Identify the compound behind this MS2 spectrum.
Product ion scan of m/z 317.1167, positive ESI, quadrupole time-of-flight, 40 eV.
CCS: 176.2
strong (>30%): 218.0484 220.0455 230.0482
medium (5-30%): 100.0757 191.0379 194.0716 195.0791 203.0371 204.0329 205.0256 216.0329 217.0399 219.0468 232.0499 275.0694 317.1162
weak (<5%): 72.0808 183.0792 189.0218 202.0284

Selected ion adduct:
[M+H]+
Empirical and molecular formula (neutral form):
C16H17ClN4O
Identify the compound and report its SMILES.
CC(C)NC(=O)CN(C)c1c(C#N)cnc2ccc(Cl)cc12
